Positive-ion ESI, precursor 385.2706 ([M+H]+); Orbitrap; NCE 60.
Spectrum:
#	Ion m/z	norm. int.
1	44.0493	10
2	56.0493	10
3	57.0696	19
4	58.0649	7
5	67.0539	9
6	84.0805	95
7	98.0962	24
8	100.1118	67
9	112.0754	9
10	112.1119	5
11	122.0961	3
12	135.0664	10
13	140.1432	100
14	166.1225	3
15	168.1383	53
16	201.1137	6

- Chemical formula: C21H32N6O
- What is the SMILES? CC(C)CN1CCCC(C(=O)NCC(Nc2ncnn3cccc23)C2CC2)C1
